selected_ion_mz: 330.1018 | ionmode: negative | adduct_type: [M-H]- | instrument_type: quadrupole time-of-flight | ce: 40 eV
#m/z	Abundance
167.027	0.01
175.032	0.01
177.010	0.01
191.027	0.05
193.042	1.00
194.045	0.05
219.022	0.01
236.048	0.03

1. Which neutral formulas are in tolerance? C17H18ClN3O2 (+1.0 ppm), C15H23ClNO3P (-4.0 ppm), C10H20F3N5S2 (-6.5 ppm), C12H20F3NO4S (+7.7 ppm), C15H17ClF3N3 (+8.4 ppm); 59 CHNOPSFCl formulas within 10 ppm
2. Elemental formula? C17H18ClN3O2
3. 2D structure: Cc1[nH]cnc1CNC(=O)C1CC12CCOc1ccc(Cl)cc12
